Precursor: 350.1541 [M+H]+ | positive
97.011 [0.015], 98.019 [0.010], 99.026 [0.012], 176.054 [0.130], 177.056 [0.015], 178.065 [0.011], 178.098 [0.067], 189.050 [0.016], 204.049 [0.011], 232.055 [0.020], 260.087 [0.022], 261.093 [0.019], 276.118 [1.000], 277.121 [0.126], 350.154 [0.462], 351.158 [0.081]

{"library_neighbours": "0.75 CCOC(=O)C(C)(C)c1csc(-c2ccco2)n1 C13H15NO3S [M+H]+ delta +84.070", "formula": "C17H23N3O3S", "fragments": "276.118 C14H18N3OS+", "smiles": "CCOC(=O)C(C)(C)c1csc(-c2c(CC)c(CC)n[nH]c2=O)n1", "instrument": "Bruker timsTOF Pro 2", "collision_energy": "20/40/60 eV combined", "ccs": "182.8"}
